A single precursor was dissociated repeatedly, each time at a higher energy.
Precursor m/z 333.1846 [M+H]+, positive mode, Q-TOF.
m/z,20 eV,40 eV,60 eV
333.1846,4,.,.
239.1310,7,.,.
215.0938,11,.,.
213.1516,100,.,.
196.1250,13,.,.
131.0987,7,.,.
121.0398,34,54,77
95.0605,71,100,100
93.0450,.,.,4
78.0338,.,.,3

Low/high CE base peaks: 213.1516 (C10H18FN4+) / 95.0605 (C5H7N2+).
Which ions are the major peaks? 215.0938 C11H11N4O+, 213.1516 C10H18FN4+, 196.1250 C10H15FN3+, 121.0398 C6H5N2O+, 95.0605 C5H7N2+
Candidate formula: C16H21FN6O
Structure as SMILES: Cn1cc(CN2CC(F)CC2CNC(=O)Nc2ccncc2)cn1
